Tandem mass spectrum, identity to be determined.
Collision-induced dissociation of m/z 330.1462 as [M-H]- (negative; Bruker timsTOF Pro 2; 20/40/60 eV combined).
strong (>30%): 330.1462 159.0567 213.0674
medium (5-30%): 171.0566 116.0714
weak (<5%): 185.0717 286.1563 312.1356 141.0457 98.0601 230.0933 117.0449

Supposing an [M-H]- ion, M works out to 330.1462 + 1.0073 = 331.1535 Da.
44 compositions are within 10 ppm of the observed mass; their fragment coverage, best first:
C17H21N3O4 +0.8 ppm, 93%
C9H23ClFN7O3 -0.1 ppm, 90%
C10H18FN9O3 +5.5 ppm, 75%
C10H21N9O2S -1.3 ppm, 74%
C11H22N7O3P +3.9 ppm, 73%
The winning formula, C17H21N3O4, shows a +0.8 ppm deviation and RDBE 9.
Annotated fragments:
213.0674 C12H9N2O2-, loss of C5H11NO2
171.0566 C10H7N2O-, loss of C7H13NO3
159.0567 C9H7N2O-, loss of C8H13NO3
116.0714 C5H10NO2-, loss of C12H10N2O2
Answer: C17H21N3O4, CC(CCC(=O)O)NC(=O)CCCc1nc2ccccc2c(=O)[nH]1
